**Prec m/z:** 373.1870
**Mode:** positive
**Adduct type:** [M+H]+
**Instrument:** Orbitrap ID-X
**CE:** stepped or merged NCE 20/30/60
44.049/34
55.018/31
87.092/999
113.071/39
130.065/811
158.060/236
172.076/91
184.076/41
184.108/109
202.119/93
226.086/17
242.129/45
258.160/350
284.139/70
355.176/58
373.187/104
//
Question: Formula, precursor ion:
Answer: C19H25N4O4+
Question: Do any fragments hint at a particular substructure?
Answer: 130.065 = indolylmethyl (quinolinium)
Question: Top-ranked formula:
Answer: C19H24N4O4
Question: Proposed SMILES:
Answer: O=C(O)CCNC(=O)N1CCN(C(=O)CCc2c[nH]c3ccccc23)CC1
